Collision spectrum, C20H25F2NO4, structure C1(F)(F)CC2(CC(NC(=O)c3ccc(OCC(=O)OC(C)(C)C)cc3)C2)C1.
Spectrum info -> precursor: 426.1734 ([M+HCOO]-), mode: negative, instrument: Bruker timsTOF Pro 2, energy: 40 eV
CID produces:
S, >30%: m/z 162.057	266.101	276.124	380.168
M, 5-30%: m/z 106.042	120.021	161.049	266.094
W, <5%: m/z 92.029	93.036	135.034	161.051	225.075	225.081	226.084	226.088	239.091	264.080	264.088	265.070
Ion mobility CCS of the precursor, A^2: 206.4
